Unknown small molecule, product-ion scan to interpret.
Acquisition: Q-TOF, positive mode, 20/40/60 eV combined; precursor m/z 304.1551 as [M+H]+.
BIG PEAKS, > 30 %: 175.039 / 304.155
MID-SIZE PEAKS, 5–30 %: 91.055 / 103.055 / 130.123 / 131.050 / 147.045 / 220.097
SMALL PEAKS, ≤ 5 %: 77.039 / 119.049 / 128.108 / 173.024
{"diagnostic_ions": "77.039 = phenyl", "formula": "C17H21NO4", "rdbe": "8", "groups": "carboxylic acid; tertiary amine; benzene ring; furan", "smiles": "CCN(Cc1c(C(=O)O)oc2ccccc12)C1CCCOC1", "name": "3-{[ethyl(oxan-3-yl)amino]methyl}-1-benzofuran-2-carboxylic acid"}
